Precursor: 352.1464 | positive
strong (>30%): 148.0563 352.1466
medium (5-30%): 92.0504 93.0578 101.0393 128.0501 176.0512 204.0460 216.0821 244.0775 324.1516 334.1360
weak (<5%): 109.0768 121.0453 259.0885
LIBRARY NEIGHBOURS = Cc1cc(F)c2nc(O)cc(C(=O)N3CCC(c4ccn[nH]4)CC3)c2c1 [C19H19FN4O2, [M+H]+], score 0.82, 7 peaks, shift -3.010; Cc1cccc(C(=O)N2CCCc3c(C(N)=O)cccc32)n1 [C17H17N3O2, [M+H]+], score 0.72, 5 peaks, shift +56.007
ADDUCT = [M+H]+
CANDIDATE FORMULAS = C20H18FN3O2 (+2.3 ppm), C17H22ClF4N (+4.1 ppm), C13H15F2N9O (+6.7 ppm); 69 CHNOPSFCl formulas within 10 ppm
FORMULA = C20H18FN3O2
SMILES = Cc1cc(F)c2nc(O)cc(C(=O)N(Cc3ccccn3)C3CC3)c2c1
INSTRUMENT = Bruker timsTOF Pro 2
COLLISION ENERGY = 20/40/60 eV combined
CCS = 185.9
